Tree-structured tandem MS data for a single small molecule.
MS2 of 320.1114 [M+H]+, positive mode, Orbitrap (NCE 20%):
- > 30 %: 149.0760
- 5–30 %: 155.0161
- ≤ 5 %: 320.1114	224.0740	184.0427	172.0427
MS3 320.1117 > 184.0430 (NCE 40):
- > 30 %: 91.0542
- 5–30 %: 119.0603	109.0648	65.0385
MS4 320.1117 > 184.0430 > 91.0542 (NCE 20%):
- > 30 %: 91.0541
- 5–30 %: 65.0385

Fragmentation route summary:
C17H19FNO2S+ -(C9H9F)-> C8H10NO2S+ -(CH3NO2S)-> C7H7+
{"formula": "C17H18FNO2S", "smiles": "Cc1ccc(S(=O)(=O)N2CCCC2c2ccc(F)cc2)cc1", "name": "Ro 67-7476"}
